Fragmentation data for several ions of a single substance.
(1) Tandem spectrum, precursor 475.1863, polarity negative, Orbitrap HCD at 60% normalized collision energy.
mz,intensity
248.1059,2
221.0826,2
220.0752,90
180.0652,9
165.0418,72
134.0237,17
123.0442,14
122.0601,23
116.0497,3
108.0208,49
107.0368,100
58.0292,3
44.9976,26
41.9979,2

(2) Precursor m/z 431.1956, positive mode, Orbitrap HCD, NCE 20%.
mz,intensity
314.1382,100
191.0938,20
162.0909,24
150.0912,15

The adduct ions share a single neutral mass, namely 430.1881 from 475.1863 as [M+HCOO]-; 430.1883 from 431.1956 as [M+H]+.
- What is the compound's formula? C26H26N2O4
- Assigned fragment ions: from the [M+H]+ precursor, 314.1382 C18H20NO4+, 191.0938 C11H13NO2+, 162.0909 C10H12NO+, 150.0912 C9H12NO+
- Compound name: N-[2-(1H-indol-3-yl)-2-(4-methoxyphenyl)ethyl]-2-(4-methoxyphenoxy)acetamide
- Top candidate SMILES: COc1ccc(OCC(=O)NCC(c2ccc(OC)cc2)c2c[nH]c3ccccc23)cc1
